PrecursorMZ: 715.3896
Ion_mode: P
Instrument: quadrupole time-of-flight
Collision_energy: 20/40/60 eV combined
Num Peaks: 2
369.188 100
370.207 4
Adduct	[2M+Na]+
Formula	C18H26N4O3
Precursor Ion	C36H52N8NaO6+
